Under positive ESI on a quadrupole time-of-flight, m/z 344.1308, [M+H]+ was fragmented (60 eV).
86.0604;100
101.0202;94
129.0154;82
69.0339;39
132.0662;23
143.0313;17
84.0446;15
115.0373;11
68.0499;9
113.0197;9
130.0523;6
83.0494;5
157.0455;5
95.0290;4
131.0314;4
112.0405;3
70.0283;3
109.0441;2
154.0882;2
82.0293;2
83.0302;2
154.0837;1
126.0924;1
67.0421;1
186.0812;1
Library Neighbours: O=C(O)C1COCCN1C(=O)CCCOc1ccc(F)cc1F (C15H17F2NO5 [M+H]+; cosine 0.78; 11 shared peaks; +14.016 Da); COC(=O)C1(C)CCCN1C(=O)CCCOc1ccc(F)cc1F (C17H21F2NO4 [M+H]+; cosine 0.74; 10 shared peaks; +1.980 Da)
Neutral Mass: 343.1231
Candidate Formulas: C16H19F2NO5 (+1.1 ppm), C10H22ClN5O6 (-6.8 ppm), C13H23F2NO5S (-8.7 ppm), C15H21NO8 (-9.3 ppm); 64 CHNOPSFCl formulas within 10 ppm
Formula: C16H19F2NO5
Fragments: 132.0662 C5H10NO3+; 129.0154 C6H3F2O+; 101.0202 C5H3F2+; 86.0604 C4H8NO+; 69.0339 C4H5O+
Smiles: CC(C)C(Oc1ccc(F)cc1F)C(=O)N1CCOC(C(=O)O)C1
